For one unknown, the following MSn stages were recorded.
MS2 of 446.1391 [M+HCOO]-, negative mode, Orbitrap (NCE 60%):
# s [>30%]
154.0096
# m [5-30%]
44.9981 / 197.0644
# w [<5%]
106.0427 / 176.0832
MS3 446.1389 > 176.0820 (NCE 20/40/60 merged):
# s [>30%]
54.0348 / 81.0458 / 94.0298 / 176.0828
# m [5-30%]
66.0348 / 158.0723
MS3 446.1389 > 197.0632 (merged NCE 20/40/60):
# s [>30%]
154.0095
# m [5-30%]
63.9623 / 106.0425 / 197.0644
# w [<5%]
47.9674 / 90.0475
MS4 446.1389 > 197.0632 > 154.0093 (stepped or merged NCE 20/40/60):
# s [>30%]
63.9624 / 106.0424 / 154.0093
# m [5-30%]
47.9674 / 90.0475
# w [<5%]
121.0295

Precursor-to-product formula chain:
C21H24N3O6S- -(C12H14O5S)-> C9H10N3O-
C21H24N3O6S- -(C11H11N3O4)-> C10H13O2S- -(C3H7)-> C7H6O2S-
1. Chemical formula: C20H23N3O4S
2. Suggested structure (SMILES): CC(C)S(=O)(=O)c1ccc(CC(=O)NCc2ccc(-c3ccnn3C)o2)cc1
